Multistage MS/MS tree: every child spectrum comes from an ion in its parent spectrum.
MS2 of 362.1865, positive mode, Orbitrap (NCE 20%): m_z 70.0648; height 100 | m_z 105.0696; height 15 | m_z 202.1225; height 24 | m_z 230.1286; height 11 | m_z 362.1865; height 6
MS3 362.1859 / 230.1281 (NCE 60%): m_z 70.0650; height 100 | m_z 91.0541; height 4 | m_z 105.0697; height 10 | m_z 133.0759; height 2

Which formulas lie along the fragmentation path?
C22H24N3O2+, minus C9H8O gives C13H16N3O+
{"adduct": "[M+H]+", "formula": "C22H23N3O2", "smiles": "Cc1cccc(-c2noc(C3CCCN3C(=O)C(C)c3ccccc3)n2)c1", "name": "1-{2-[3-(3-METHYLPHENYL)-1,2,4-OXADIAZOL-5-YL]PYRROLIDIN-1-YL}-2-PHENYLPROPAN-1-ONE"}
